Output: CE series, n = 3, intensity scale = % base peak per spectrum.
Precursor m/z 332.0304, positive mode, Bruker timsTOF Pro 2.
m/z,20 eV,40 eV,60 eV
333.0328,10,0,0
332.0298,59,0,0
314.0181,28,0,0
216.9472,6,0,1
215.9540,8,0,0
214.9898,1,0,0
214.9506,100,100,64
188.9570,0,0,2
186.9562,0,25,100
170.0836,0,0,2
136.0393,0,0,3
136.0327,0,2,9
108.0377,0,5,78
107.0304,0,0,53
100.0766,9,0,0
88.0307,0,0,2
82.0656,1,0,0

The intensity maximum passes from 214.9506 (C8H5BrFO+) at low energy to 186.9562 (C7H5BrF+) at high energy.
Adduct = [M+H]+
Fragments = 314.0181 C13H14BrFNO2+, 214.9506 C8H5BrFO+, 186.9562 C7H5BrF+, 108.0377 C7H5F+, 107.0304 C7H4F+
Formula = C13H15BrFNO3
Smiles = Cc1c(Br)ccc(F)c1C(=O)N1CC(O)CC(O)C1
